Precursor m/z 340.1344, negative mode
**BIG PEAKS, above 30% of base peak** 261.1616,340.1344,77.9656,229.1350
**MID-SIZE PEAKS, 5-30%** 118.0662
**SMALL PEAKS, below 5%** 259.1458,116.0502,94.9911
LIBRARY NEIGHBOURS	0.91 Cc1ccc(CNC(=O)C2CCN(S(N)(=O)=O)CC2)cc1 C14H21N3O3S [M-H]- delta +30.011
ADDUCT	[M-H]-
FORMULA	C15H23N3O4S
SMILES	COCc1ccc(CNC(=O)C2CCN(S(N)(=O)=O)CC2)cc1
INSTRUMENT	Bruker timsTOF Pro 2
COLLISION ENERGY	stepped 20/40/60 eV
CCS	182.5
